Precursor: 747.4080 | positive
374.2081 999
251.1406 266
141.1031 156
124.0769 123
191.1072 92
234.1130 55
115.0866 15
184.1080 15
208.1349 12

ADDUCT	[2M+H]+
FORMULA	C20H27N3O4
SMILES	c12cc(C(C)(C)CNC(=O)NC3CC(=O)N(C4CC4)C3)ccc1OCCO2
INSTRUMENT	Bruker timsTOF Pro 2
COLLISION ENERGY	40 eV
CCS	266.9
